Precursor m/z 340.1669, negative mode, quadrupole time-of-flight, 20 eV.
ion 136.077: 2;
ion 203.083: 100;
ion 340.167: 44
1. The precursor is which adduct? [M-H]-
2. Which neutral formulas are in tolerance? C19H23N3O3 (+0.7 ppm), C12H29ClN5O2P (-1.7 ppm), C14H26F3N3OS (-2.0 ppm), C9H21F6N7 (-6.1 ppm), C17H22F3N3O (+7.9 ppm); 43 CHNOPSFCl formulas within 10 ppm
3. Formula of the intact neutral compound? C19H23N3O3
4. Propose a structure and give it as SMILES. Cc1noc(C)c1C(C)(C)NC(=O)c1ccc(N2CCCC2=O)cc1
